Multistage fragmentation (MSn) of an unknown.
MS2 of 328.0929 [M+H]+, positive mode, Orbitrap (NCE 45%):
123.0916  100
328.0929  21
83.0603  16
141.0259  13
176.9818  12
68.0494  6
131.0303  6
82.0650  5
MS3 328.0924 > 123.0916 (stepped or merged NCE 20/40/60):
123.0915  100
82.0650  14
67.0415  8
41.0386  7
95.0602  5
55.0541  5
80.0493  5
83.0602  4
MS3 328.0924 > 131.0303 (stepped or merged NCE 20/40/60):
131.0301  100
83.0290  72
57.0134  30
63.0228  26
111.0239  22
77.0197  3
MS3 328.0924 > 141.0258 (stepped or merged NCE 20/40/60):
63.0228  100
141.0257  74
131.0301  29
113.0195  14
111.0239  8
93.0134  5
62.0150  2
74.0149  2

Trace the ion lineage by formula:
C14H16F2N3O2S+ -(C7H5F2NO2S)-> C7H11N2+
What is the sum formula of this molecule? C14H15F2N3O2S
In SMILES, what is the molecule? O=S(=O)(c1cc(F)cc(F)c1)N1CC(Cn2ccnc2C)C1
